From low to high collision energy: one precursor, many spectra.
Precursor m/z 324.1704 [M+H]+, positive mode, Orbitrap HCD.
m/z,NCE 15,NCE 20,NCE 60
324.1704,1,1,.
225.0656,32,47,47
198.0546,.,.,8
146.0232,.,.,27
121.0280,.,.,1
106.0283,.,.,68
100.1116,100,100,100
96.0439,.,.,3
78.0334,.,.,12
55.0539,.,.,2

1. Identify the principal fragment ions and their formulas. 225.0656 C13H9N2O2+, 146.0232 C8H4NO2+, 106.0283 C6H4NO+, 100.1116 C6H14N+, 78.0334 C5H4N+
2. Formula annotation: C19H21N3O2
3. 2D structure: CC1CCN(C(=O)c2ccccc2NC(=O)c2cccnc2)CC1
4. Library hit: N-{2-[(4-methyl-1-piperidinyl)carbonyl]phenyl}nicotinamide
